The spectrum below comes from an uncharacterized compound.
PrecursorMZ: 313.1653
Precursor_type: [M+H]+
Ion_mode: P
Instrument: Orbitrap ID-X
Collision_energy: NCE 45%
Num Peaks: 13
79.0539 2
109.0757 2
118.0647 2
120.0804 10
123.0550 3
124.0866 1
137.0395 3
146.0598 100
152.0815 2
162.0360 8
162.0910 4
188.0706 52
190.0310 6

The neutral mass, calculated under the [M+H]+ assumption, is 313.1653 - 1.0073 = 312.1580 Da.
Candidates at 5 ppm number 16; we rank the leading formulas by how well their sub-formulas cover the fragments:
C17H20N4O2 -1.9 ppm, 91%
C8H22FN8O2P -2.3 ppm, 83%
C10H17FN10O +3.0 ppm, 66%
C12H21ClN8 +0.8 ppm, 64%
On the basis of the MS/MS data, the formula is C17H20N4O2 (-1.9 ppm; 10 rings and double bonds).
Can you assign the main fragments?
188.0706 C11H10NO2+, loss of C6H11N3
162.0910 C10H12NO+, loss of C7H9N3O
146.0598 C9H8NO+, loss of C8H13N3O
120.0804 C8H10N+, loss of C9H11N3O2
Our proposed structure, CCc1nn(C)cc1NC(=O)c1ccc2c(c1)CCN2C(C)=O, matches the formula C17H20N4O2.
